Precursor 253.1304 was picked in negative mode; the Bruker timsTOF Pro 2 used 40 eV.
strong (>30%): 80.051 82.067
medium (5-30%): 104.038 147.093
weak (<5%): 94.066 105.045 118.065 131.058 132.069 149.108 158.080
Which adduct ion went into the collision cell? [M-H]-. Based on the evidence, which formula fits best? C11H18N4O3. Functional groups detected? carboxylic acid, methoxy, tertiary amine, pyrrolidine. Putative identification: 2-(methoxymethyl)-1-[(1-methyl-1H-1,2,3-triazol-4-yl)methyl]pyrrolidine-2-carboxylic acid. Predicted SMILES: COCC1(C(=O)O)CCCN1Cc1cn(C)nn1.
